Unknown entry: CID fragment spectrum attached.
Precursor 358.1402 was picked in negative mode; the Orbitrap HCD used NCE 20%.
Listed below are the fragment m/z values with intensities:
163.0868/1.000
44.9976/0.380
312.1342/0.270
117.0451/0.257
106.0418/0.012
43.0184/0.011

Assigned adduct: [M+HCOO]-. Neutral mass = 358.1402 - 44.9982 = 313.1420 Da.
The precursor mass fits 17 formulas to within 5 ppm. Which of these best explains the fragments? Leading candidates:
C12H20ClN7O +0.7 ppm, 100%
C11H20N7O2P +1.2 ppm, 86%
C15H21F2N3S -1.4 ppm, 100%
C17H19N3O3 -2.1 ppm, 100%
C10H19N9OS -4.2 ppm, 100%
Parsimony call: C17H19N3O3 (-2.1 ppm, RDBE 10) beats C12H20ClN7O, which covers the fragments equally but needs more heteroatom kinds.
Major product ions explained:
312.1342 C17H18N3O3-, loss of formic acid from the adduct (CH2O2)
163.0868 C9H11N2O-, loss of C9H9NO4
117.0451 C7H5N2-, loss of C11H15NO5
Proposed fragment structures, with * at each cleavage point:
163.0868 *NN=Cc1ccccc1OCC
117.0451 *NN=Cc1ccccc1*
Structure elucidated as CCOc1ccccc1C=NNC(=O)Nc1ccc(OC)cc1; its formula is C17H19N3O3.
